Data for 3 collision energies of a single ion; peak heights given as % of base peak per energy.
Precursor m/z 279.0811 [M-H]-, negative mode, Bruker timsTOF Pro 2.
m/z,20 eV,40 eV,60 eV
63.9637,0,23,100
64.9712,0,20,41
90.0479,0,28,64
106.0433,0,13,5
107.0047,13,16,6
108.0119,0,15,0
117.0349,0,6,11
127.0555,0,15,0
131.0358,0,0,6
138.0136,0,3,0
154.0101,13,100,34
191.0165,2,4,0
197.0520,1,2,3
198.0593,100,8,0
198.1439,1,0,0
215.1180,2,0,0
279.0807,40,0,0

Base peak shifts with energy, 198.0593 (C9H12NO2S-) first, then 63.9637 (O2S-) at the top of the ramp.
{"fragments": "198.0593 C9H12NO2S-; 154.0101 C7H6O2S-; 117.0349 C8H5O-; 108.0119 C2H6NO2S-; 107.0047 C2H5NO2S-; 90.0479 C7H6-; 64.9712 HO2S-; 63.9637 O2S-", "formula": "C13H16N2O3S", "smiles": "C#CCNC(=O)Cc1ccc(S(=O)(=O)NCC)cc1"}
